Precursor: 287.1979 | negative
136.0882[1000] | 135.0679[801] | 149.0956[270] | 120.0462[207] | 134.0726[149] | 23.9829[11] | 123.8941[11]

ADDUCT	[M-H]-
NEUTRAL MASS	288.2062
CANDIDATE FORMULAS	C14H28N2O4 (+0.9 ppm), C15H24N6 (-3.7 ppm), C17H27F3 (-4.5 ppm), C15H29FN2S (+5.6 ppm), C12H25FN6O (-7.7 ppm)
FORMULA	C15H24N6
FRAGMENTS	149.0956 C8H11N3-; 136.0882 C7H10N3-; 135.0679 C6H7N4-
SMILES	CC(C)c1nc(C2CCCCN2Cc2cncn2C)n[nH]1
INSTRUMENT	Bruker timsTOF Pro 2
COLLISION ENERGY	60 eV
CCS	173.7
